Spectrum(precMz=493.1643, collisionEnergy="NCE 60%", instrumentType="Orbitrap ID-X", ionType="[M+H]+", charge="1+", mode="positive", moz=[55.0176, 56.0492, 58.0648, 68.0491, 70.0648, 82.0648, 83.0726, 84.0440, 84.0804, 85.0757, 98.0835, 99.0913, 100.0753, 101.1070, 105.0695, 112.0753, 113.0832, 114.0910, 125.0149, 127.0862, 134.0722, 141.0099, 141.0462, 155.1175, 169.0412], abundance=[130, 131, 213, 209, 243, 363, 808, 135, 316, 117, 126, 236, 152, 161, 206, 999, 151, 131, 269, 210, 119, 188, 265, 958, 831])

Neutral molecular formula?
C25H30Cl2N2O4
Which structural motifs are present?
amide; benzene ring; aryl chloride
Annotated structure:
Cc1cc(Cl)ccc1OC(C)C(=O)N1CCCN(C(=O)C(C)Oc2ccc(Cl)cc2C)CC1
